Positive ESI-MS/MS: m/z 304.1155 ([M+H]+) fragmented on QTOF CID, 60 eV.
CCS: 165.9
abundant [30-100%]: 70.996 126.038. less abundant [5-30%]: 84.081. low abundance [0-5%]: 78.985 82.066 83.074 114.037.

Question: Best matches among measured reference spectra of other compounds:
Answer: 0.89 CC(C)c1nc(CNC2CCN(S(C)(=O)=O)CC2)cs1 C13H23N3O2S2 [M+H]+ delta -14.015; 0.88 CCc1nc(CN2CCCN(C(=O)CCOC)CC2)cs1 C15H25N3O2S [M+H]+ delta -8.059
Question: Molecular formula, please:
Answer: C12H21N3O2S2
Question: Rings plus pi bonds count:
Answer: 4
Question: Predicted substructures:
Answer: secondary amine, sulfonamide, piperidine, thiazole
Question: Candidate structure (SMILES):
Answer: CCc1nc(CNC2CCN(S(C)(=O)=O)CC2)cs1
Question: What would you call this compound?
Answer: N-[(2-ethyl-1,3-thiazol-4-yl)methyl]-1-methanesulfonylpiperidin-4-amine
